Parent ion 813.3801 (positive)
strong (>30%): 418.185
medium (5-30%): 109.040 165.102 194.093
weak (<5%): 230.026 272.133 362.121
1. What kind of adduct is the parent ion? [2M+Na]+
2. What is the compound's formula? C21H25N5O3
3. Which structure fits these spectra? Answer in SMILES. Cc1cc(C(=O)N2CCOCC2c2noc(-c3ccccc3)n2)nn1C(C)(C)C
4. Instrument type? Bruker timsTOF Pro 2
5. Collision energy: 60 eV
6. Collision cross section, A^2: 285.4
